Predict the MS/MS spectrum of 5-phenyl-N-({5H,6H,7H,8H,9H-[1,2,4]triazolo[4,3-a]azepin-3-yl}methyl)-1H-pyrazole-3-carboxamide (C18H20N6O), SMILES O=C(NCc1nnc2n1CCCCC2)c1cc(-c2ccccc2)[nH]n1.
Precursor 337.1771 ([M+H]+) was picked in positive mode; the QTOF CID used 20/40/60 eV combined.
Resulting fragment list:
+++ [> 30 %]: 337.1779; 150.1033; 171.0560
++ [5–30 %]: 167.1297; 138.1031; 116.0499; 96.0557; 96.0810
Collision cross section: 189.1
